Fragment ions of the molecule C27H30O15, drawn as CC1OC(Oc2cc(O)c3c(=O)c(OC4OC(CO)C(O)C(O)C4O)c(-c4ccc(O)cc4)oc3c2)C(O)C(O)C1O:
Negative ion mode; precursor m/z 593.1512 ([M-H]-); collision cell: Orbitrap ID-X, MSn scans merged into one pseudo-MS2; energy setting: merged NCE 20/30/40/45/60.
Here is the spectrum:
Tall, > 30 % at m/z 227.0342, 255.0288 [C14H7O5-], 283.0232 [C15H7O6-], 284.0311 [C15H8O6-], 285.0389 [C15H9O6-].
Medium, 5–30 % at m/z 63.0239 [C5H3-], 117.0346, 183.0448, 211.0395, 430.0884 [C21H18O10-], 431.0961 [C21H19O10-], 447.0910 [C21H19O11-].
